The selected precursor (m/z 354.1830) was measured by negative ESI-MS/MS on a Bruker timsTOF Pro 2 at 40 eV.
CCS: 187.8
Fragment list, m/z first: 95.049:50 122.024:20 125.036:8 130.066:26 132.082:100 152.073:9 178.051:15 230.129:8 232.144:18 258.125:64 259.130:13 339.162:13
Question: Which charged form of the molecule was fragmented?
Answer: [M-H]-
Question: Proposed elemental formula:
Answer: C20H25N3O3
Question: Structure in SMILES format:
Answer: Cc1cc(C(=O)NCC(=O)NCCN2CCCc3ccccc32)c(C)o1
